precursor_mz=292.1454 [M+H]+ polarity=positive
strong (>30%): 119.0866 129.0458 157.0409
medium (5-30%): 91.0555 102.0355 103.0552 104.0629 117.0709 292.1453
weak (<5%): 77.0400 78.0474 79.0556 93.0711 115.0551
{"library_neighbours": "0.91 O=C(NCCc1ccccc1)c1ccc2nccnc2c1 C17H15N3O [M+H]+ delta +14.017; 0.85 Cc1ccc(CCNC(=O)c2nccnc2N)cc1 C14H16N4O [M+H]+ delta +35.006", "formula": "C18H17N3O", "precursor_ion": "C18H18N3O+", "diagnostic_ions": "91.0555 = benzyl/tropylium; 77.0400 = phenyl", "smiles": "Cc1ccc(CCNC(=O)c2ccc3nccnc3c2)cc1", "instrument": "Bruker timsTOF Pro 2", "collision_energy": "20/40/60 eV combined", "ccs": "169.9"}
